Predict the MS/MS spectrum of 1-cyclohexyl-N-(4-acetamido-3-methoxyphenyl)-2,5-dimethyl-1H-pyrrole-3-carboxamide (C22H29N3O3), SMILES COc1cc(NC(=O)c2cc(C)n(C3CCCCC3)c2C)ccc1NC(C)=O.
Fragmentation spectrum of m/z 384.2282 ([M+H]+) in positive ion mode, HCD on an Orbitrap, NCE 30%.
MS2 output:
abundant:
178.159 [C12H20N+]	204.138 [C13H18NO+]
less abundant:
96.080 [C6H10N+]
